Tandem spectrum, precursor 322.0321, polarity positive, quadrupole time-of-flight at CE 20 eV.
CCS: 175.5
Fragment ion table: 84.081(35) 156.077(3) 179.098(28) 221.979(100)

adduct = [M+H]+
formula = C12H13ClFNO4S
fragments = 221.979 C7H6ClFNO2S+; 84.081 C5H10N+
groups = carboxylic acid, sulfonamide, benzene ring, aryl fluoride, aryl chloride
smiles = O=C(O)CN(CC1CC1)S(=O)(=O)c1ccc(F)c(Cl)c1
